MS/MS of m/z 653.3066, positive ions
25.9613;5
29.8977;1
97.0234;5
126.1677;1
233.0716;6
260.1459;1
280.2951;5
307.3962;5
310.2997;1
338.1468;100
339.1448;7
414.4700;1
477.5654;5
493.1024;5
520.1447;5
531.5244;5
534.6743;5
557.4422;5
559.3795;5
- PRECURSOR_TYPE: [2M+Na]+
- Which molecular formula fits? C17H21N3O3
- Precursor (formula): C34H42N6NaO6+
- Fragment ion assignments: 338.1468 C17H21N3NaO3+
- Please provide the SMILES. COc1cnc(C(C)(C)NC(=O)c2cc(C)cc(C)c2)[nH]c1=O
- Common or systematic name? N-[2-(5-methoxy-6-oxo-1,6-dihydropyrimidin-2-yl)propan-2-yl]-3,5-dimethylbenzamide
- Which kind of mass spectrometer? Bruker timsTOF Pro 2
- Collision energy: 20 eV
- CCS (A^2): 275.7
